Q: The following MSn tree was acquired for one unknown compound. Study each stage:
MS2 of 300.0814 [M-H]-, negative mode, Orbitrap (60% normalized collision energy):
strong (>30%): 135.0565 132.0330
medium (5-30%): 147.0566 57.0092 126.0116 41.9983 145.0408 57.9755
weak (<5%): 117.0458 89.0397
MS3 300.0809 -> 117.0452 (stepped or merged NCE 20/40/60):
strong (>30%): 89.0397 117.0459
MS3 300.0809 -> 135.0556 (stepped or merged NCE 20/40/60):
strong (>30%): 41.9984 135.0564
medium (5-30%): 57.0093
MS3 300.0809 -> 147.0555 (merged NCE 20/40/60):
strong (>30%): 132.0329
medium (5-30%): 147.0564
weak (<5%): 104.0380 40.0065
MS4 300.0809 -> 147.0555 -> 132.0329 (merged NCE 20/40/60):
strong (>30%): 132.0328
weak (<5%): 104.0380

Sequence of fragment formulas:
C15H14N3O2S- -(C8H9NO2S)-> C7H5N2-
C15H14N3O2S- -(C8H7NOS)-> C7H7N2O-
1. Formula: C15H15N3O2S
2. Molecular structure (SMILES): N(NC(=O)c1ccccc1)C(=S)Nc1ccccc1OC
